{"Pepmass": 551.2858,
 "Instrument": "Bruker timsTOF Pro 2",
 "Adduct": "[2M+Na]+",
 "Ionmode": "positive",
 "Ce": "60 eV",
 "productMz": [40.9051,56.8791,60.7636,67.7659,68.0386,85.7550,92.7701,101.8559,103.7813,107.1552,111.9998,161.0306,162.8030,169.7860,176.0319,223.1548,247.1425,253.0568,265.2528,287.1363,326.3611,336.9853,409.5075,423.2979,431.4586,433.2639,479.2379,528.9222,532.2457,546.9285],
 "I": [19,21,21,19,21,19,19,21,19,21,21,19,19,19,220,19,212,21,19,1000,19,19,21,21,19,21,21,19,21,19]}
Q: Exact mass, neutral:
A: 264.1474
Q: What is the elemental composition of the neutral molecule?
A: C14H20N2O3
Q: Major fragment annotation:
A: 287.1363 C14H20N2NaO3+, 247.1425 C12H20N2NaO2+
Q: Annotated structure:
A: CCC1(CO)CCCN1C(=O)c1ncoc1C1CC1
Q: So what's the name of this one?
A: [1-(5-cyclopropyl-1,3-oxazole-4-carbonyl)-2-ethylpyrrolidin-2-yl]methanol
